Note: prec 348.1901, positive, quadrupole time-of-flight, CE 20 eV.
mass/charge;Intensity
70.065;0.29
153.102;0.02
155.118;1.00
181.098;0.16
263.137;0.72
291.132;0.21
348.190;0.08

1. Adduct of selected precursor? [M+H]+
2. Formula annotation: C16H24F3N3O2
3. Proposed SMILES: O=C(NC1CC1)C1CCCN1C(=O)NC(C1CCCC1)C(F)(F)F
